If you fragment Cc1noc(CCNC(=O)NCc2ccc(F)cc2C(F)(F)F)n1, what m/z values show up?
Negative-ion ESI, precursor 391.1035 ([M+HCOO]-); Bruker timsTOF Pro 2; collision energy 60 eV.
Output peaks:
97.037:5
97.040:17
130.010:5
143.011:7
145.027:2
150.016:24
152.027:7
152.033:7
163.018:100
170.023:48
177.032:9
178.010:41
198.016:66
217.008:11
218.023:8
Ion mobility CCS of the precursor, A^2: 197.8
